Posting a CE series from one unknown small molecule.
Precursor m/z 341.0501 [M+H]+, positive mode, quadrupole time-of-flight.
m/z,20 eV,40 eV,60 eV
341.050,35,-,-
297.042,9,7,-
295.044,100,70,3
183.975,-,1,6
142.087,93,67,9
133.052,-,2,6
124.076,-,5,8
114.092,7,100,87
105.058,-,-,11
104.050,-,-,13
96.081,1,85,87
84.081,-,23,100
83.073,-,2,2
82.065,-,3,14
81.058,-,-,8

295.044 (C13H16BrN2O+) rules the low-energy spectrum, and 84.081 (C5H10N+) rules the high-energy one.
{"formula": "C14H17BrN2O3", "smiles": "CC1(C(=O)O)CCCN1CC(=O)Nc1ccc(Br)cc1"}
